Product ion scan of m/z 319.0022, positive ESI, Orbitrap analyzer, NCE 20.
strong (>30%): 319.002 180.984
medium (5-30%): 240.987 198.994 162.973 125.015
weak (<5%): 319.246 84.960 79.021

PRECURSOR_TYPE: [M+H]+. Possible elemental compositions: C9H3ClN10S (-0.7 ppm), C11H6ClF3N4S (-1.4 ppm), C10H4F2N2O8 (+4.3 ppm); 52 CHNOPSFCl formulas within 5 ppm. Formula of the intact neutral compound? C11H6ClF3N4S. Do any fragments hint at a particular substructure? 125.015 = chlorobenzyl. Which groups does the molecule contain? benzene ring; trifluoromethyl; aryl chloride. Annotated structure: FC(F)(F)c1nnc2sc(Cc3ccccc3Cl)nn12.
